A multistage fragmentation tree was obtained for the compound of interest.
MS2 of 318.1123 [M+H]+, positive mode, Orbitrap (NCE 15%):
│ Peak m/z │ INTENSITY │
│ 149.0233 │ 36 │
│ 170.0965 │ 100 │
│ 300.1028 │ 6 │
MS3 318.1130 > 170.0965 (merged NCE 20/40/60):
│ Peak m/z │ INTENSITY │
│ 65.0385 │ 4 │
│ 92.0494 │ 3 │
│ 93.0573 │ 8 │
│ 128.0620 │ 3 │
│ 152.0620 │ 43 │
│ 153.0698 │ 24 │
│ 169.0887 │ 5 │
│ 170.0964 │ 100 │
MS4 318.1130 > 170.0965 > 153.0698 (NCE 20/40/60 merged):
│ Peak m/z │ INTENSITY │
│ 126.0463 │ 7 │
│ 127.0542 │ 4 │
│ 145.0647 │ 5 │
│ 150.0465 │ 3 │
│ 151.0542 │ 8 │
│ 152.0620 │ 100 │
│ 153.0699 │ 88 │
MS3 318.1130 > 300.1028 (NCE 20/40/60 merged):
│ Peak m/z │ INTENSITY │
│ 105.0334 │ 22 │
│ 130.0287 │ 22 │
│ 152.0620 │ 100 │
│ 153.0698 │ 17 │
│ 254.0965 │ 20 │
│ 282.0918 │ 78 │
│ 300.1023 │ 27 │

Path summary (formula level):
C20H16NO3+ -(C8H4O3)-> C12H12N+ -(H3N)-> C12H9+
C20H16NO3+ -(H2O)-> C20H14NO2+
Q: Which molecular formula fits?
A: C20H15NO3
Q: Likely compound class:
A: Anilides
Q: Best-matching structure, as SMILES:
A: O=C(O)c1ccccc1C(=O)Nc1ccc(-c2ccccc2)cc1
Q: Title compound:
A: Kartogenin
